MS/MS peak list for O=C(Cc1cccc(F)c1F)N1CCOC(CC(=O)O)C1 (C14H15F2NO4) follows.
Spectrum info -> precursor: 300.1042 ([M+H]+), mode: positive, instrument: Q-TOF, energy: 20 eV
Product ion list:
86.0600 <15>
127.0359 <17>
128.0711 <100>
146.0816 <20>
240.0827 <41>
282.0941 <5>
300.1043 <20>
Collision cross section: 236.2
